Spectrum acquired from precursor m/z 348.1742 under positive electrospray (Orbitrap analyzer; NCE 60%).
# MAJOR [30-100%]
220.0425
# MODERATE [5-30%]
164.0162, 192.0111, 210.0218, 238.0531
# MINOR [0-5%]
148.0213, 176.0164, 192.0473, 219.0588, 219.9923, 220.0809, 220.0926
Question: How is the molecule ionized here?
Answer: [M+H]+
Question: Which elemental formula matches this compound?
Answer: C18H25N3O2S
Question: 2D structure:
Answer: CCn1ccc2sc(C)c(C(=O)N3CCN(C(C)C)CC3)c2c1=O
Question: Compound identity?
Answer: 5-ETHYL-2-METHYL-3-[4-(PROPAN-2-YL)PIPERAZINE-1-CARBONYL]-4H,5H-THIENO[3,2-C]PYRIDIN-4-ONE
